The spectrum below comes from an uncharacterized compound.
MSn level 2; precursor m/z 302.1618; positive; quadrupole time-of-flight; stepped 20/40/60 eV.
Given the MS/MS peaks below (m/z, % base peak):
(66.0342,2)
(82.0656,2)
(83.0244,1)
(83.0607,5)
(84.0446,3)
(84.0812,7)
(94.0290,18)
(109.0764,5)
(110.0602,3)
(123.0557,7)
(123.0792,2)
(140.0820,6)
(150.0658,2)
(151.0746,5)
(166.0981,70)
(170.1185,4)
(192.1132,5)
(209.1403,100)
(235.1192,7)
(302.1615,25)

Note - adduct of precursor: [M+H]+. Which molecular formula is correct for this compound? C15H19N5O2. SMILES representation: COc1cc(C)nc(N2CCN(C(=O)c3ccc[nH]3)CC2)n1. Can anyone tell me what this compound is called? 4-methoxy-6-methyl-2-[4-(1H-pyrrole-2-carbonyl)piperazin-1-yl]pyrimidine.
